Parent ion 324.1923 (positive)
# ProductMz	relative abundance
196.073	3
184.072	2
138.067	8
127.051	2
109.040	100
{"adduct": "[M+H]+", "formula": "C16H25N3O4", "smiles": "Cc1cc(C(=O)N(CC(=O)O)C2CCOCC2)nn1C(C)(C)C", "instrument": "Bruker timsTOF Pro 2", "collision_energy": "40 eV", "ccs": "179.4"}
